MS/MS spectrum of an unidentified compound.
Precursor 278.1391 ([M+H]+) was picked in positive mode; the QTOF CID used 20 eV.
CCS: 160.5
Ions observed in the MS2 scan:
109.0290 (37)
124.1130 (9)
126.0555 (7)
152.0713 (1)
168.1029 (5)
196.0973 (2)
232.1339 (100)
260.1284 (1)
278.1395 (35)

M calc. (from [M+H]+): 278.1391 - 1.0073 = 277.1318 Da
Candidates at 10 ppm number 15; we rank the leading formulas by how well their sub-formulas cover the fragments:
C8H19N7O2S -1.0 ppm, 100%
C15H19NO4 +1.5 ppm, 100%
C9H20N5O3P +5.2 ppm, 100%
C8H16FN7O3 +7.1 ppm, 100%
Candidate C15H19NO4 preferred (+1.5 ppm, RDBE 7); candidates such as C8H19N7O2S achieve the same coverage only with more heteroatom kinds.
Annotated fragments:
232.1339 C14H18NO2+, loss of formic acid (or H2O + CO) (CH2O2)
168.1029 C9H14NO2+, loss of C6H6O2
126.0555 C6H8NO2+, loss of C9H12O2
124.1130 C8H14N+, loss of C7H6O4
109.0290 C6H5O2+, loss of C9H15NO2
Give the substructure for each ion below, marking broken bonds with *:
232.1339 *C1CC2CCCCC2N1C(=O)c1ccc(C)o1
168.1029 *N1C(C(=O)O)CC2CCCCC21
124.1130 *C1CC2CCCCC2N1*
109.0290 *C(=O)c1ccc(C)o1
ID: Cc1ccc(C(=O)N2C(C(=O)O)CC3CCCCC32)o1  FORMULA: C15H19NO4
